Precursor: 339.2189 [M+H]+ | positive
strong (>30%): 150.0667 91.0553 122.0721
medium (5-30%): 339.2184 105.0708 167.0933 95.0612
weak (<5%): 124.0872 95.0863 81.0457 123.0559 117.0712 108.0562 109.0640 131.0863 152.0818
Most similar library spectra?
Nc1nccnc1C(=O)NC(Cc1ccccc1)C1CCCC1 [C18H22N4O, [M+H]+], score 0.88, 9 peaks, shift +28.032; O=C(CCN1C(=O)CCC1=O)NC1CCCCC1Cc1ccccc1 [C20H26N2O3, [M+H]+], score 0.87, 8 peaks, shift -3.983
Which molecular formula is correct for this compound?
C20H26N4O
Identify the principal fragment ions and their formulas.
167.0933 C7H11N4O+; 150.0667 C7H8N3O+; 124.0872 C6H10N3+; 122.0721 C6H8N3+; 105.0708 C8H9+; 95.0863 C7H11+; 91.0553 C7H7+; 81.0457 C4H5N2+
Top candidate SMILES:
CN(CC(=O)NC(c1ccccc1)C1CCCCC1)c1cnccn1
So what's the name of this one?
N-[cyclohexyl(phenyl)methyl]-2-[methyl(pyrazin-2-yl)amino]acetamide
MS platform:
Bruker timsTOF Pro 2
Energy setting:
40 eV
CCS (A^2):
185.3
